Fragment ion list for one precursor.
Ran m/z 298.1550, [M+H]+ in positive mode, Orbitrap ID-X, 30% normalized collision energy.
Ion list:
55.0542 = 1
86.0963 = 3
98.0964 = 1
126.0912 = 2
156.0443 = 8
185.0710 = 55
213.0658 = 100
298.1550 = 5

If [M+H]+ is correct, the neutral compound is 298.1550 - 1.0073 = 297.1477 Da.
Formula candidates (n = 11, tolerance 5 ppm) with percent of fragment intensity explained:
C17H19N3O2 0.0 ppm, 100%
C8H21FN7O2P -0.4 ppm, 100%
C9H21ClFN7O -1.0 ppm, 100%
Candidate C17H19N3O2 preferred (0.0 ppm, RDBE 10); candidates such as C8H21FN7O2P achieve the same coverage only with more heteroatom kinds.
What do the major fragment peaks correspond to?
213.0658 C12H9N2O2+, loss of C5H11N
185.0710 C11H9N2O+, loss of C6H11NO
156.0443 C10H6NO+, loss of C7H14N2O
Substructure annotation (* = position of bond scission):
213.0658 *C(=O)Cn1ccc(-c2ccccc2)nc1=O
185.0710 *Cn1ccc(-c2ccccc2)nc1=O
The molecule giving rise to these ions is C(=O)(Cn1ccc(-c2ccccc2)nc1=O)N(C)CC1CC1 (C17H19N3O2).
